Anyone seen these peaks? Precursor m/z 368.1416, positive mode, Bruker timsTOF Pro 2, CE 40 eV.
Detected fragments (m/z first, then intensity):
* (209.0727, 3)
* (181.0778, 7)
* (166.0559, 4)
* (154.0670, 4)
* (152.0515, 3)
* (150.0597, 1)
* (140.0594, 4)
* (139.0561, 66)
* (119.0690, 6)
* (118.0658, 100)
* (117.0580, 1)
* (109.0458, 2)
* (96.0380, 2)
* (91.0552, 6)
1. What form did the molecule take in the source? [M+H]+
2. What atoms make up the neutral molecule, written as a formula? C20H18FN3O3
3. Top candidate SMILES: COc1ccc(Cc2noc(C3Cc4ccccc4N3C(C)=O)n2)c(F)c1
